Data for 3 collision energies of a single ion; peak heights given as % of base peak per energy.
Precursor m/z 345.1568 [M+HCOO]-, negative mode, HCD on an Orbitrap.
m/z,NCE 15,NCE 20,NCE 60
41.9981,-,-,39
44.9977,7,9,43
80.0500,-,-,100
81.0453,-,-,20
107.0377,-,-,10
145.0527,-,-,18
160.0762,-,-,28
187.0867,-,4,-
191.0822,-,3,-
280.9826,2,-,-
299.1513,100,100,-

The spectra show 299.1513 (C16H19N4O2-) as the strongest signal at low energy, with 80.0500 (C5H6N-) taking its place at high energy.
Based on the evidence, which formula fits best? C16H20N4O2
Predicted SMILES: COc1cccc(N2CCN(C(=O)c3[nH]ncc3C)CC2)c1
